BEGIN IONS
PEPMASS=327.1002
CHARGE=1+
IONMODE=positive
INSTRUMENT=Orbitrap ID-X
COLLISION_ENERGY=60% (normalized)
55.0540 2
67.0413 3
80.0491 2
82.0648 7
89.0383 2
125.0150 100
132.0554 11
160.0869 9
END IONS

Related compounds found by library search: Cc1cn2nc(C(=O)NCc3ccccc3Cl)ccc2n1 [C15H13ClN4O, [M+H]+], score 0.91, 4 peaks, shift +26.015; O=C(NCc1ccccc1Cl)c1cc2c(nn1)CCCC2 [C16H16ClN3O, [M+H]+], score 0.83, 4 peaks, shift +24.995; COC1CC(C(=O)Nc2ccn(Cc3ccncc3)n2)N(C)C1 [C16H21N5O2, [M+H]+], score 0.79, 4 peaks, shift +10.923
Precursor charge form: [M+H]+
Deduce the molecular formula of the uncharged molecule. C17H15ClN4O
Which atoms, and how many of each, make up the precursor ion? C17H16ClN4O+
Determine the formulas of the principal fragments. 160.0869 C9H10N3+; 132.0554 C7H6N3+; 125.0150 C7H6Cl+
Which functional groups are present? amide, benzene ring, imidazole, aryl chloride
In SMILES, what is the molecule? O=C(NCc1ccc(Cl)cc1)c1ccc2nc(C3CC3)cn2n1
Any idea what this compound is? N-[(4-chlorophenyl)methyl]-2-cyclopropylimidazo[1,2-b]pyridazine-6-carboxamide
